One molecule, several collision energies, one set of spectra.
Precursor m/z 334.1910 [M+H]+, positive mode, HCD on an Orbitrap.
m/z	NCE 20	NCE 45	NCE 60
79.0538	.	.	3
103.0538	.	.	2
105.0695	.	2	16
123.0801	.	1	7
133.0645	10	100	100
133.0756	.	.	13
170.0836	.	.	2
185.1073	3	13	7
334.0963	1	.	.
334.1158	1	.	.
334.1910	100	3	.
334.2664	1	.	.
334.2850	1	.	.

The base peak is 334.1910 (C21H24N3O+) when the collision energy is low and 133.0645 (C9H9O+) when it is high.
1. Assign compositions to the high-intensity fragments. 185.1073 C12H13N2+, 133.0756 C8H9N2+, 133.0645 C9H9O+, 105.0695 C8H9+
2. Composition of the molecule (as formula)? C21H23N3O
3. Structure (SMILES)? N1(C(=O)c2ccc(C)c(C)c2)CCCC(c2nc3ccccc3[nH]2)C1
